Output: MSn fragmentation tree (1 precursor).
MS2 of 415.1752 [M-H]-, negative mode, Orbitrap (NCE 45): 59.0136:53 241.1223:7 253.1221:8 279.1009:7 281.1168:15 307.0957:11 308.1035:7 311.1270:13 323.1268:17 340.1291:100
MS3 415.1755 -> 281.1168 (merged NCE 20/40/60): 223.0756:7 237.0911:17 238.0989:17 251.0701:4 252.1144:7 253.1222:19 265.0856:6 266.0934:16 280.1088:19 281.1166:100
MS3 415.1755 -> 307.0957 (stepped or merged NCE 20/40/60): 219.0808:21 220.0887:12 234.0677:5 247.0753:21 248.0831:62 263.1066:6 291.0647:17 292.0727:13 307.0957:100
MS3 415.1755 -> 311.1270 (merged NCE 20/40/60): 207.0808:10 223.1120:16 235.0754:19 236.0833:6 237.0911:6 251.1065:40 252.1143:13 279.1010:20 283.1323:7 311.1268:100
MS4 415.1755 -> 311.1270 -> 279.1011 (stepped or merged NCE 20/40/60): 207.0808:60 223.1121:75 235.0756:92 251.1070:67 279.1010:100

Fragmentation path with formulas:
C23H27O7- -(C5H10O4)-> C18H17O3-
C23H27O7- -(C4H12O3)-> C19H15O4-
C23H27O7- -(C4H8O3)-> C19H19O4- -(CH4O)-> C18H15O3-
Q: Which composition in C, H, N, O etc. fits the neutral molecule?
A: C23H28O7
Q: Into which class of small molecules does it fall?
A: Lipids and lipid-like molecules / Steroids and steroid derivatives
Q: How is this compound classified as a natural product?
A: Terpenoids; Diterpenoids
Q: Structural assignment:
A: COC(=O)C1(C)C(=O)C=CC2(C)c3c(O)cc(C(C)C)cc3C(O)C(OC(C)=O)C12
